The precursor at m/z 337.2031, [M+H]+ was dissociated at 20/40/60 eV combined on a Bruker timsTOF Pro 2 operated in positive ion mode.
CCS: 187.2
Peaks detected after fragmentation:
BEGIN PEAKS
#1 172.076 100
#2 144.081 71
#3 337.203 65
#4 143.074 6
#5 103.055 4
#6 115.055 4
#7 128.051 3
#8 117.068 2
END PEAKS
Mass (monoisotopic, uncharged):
336.1950
State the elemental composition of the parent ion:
C20H25N4O+
Annotate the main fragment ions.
172.076 C11H10NO+, 144.081 C10H10N+, 143.074 C10H9N+, 128.051 C9H6N+
Suggest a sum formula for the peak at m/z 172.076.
C11H10NO+
Determine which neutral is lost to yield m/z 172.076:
C9H15N3
From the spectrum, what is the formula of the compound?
C20H24N4O
Count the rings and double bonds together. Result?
11
Contained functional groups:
tertiary amine; benzene ring; pyridine; piperidine; pyrazole
Structure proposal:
N1(Cc2cc3ccccc3n(C)c2=O)CCC(c2cnn(C)c2)CC1
